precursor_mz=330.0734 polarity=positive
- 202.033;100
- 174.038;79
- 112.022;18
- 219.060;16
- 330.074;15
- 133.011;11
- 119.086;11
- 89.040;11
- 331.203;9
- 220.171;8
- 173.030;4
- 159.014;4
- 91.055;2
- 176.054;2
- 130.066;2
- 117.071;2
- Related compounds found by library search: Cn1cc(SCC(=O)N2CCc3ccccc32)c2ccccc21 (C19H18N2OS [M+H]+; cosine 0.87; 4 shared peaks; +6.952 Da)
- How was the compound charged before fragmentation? [M+H]+
- Proposed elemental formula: C16H15N3OS2
- Total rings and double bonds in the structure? 11
- Which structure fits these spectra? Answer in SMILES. Cc1nc(-c2cccc(C(=O)NC(C)c3nccs3)c2)cs1
- Which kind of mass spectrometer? Bruker timsTOF Pro 2
- Energy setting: 20/40/60 eV combined
- Collision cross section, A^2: 181.1
